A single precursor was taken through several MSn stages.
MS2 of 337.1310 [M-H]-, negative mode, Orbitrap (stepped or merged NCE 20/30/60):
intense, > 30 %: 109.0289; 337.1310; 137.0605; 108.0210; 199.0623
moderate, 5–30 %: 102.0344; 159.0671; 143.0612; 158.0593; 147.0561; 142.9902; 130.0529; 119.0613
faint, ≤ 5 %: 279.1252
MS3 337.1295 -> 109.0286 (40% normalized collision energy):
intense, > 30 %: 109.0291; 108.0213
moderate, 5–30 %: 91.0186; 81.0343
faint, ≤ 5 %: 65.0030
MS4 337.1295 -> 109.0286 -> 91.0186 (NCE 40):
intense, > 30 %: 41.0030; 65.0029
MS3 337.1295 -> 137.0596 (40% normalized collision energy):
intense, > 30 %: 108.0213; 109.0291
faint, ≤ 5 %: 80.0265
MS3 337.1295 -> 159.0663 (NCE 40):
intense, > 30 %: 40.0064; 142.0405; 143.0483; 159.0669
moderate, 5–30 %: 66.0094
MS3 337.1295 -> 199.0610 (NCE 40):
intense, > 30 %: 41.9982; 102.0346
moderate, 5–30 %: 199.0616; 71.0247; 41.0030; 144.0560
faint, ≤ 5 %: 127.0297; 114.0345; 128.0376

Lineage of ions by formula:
C18H17N4O3- -(C12H12N4O)-> C6H5O2- -(H2O)-> C6H3O-
C18H17N4O3- -(C8H10O2)-> C10H7N4O-
Question: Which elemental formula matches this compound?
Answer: C18H18N4O3
Question: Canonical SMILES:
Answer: CCOc1ccccc1OCC(=O)NN=C1N=C(N)c2ccccc21
